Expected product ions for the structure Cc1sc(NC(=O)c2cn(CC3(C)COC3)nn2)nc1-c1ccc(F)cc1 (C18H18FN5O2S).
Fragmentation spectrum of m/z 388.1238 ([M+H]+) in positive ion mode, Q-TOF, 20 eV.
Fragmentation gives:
**Tall [above 30% of base peak]** 330.108, 360.118, 388.124 [C18H19FN5O2S+]
**Medium [5-30%]** 114.092, 209.055 [C10H10FN2S+], 235.034 [C11H8FN2OS+], 249.050, 261.052
Collision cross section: 199.7
